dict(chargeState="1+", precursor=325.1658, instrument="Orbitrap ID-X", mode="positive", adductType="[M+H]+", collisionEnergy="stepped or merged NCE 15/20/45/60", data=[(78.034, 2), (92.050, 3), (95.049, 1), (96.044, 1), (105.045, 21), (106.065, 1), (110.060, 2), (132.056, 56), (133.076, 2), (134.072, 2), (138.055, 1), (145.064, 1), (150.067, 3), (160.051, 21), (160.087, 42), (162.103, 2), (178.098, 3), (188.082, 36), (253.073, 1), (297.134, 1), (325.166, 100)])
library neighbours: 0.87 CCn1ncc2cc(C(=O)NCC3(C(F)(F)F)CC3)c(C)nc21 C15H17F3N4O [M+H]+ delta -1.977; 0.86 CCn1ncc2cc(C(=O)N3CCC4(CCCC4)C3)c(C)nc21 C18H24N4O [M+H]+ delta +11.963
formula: C18H20N4O2
precursor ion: C18H21N4O2+
rdbe: 11
groups: amide; benzene ring; pyridine; pyrazole
smiles: C(C)n1ncc2cc(C(=O)Nc3cccc(OCC)c3)c(C)nc21
